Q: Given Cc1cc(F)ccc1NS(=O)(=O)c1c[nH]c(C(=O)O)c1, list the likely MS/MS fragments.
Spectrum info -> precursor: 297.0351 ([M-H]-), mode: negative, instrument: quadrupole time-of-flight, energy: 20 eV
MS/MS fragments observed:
[[253.045, 100] [297.035, 37] [128.989, 19] [187.011, 16] [189.083, 14] [172.979, 3] [123.049, 3] [124.056, 3] [149.052, 3] [204.014, 2]]
